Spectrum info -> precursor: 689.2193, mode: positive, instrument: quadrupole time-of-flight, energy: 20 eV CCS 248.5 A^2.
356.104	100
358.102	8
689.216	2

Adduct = [2M+Na]+
Formula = C16H19N3O3S
